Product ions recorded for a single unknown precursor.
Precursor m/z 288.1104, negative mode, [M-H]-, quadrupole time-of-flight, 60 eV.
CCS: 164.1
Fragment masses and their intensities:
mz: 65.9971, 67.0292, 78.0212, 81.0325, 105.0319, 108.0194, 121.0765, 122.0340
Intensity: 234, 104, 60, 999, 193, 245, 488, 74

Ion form [M-H]-; neutral M computed as 288.1104 + 1.0073 = 289.1177.
10 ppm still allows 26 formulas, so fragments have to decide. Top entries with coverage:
C13H15N5O3 +0.6 ppm, 100%
C10H16FN5O4 -3.3 ppm, 100%
C8H16ClN9O +3.6 ppm, 100%
Equal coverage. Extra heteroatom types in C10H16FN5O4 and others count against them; C13H15N5O3 stands (+0.6 ppm, RDBE 9).
Assigned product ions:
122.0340 C5H4N3O-, loss of C8H10N2O2
121.0765 C7H9N2-, loss of C6H5N3O3
108.0194 C4H2N3O-, loss of C9H12N2O2
67.0292 C3H3N2-, loss of C10H11N3O3
Everything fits O=C(O)Cn1ccc(NC(=O)c2cnn(CC3CC3)c2)n1, a C13H15N5O3 molecule.
